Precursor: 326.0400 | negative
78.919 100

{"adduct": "[M-H]-", "formula": "C14H18BrNO3", "rdbe": "6", "smiles": "Brc1cc(C)cc(C(=O)NC(CC(C)C)C(=O)O)c1", "name": "(2S)-2-[(3-bromo-5-methylphenyl)formamido]-4-methylpentanoic acid", "instrument": "Bruker timsTOF Pro 2", "collision_energy": "60 eV", "ccs": "176.1"}
